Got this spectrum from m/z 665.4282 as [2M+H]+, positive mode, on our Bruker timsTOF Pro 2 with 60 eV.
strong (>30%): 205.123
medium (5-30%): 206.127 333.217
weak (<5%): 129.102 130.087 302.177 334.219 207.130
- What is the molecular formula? C19H28N2O3
- Peak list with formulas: 333.217 C19H29N2O3+; 205.123 C13H17O2+; 129.102 C6H13N2O+
- Connectivity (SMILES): CC(C)c1cc(C(=O)NC2CCC(=O)N(C)C2)c(O)c(C(C)C)c1
